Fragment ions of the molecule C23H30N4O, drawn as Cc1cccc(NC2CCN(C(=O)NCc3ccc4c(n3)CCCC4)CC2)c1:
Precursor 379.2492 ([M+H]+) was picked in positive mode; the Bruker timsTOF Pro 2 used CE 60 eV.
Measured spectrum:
91.0549:4[C7H7+] 105.0704:8[C8H9+] 118.0657:6[C8H8N+] 129.0702:3[C10H9+] 130.0673:2[C9H8N+] 131.0734:8[C9H9N+] 144.0810:7[C10H10N+] 146.0968:100[C10H12N+] 189.1028:7[C11H13N2O+]
Ion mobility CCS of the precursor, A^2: 207.1
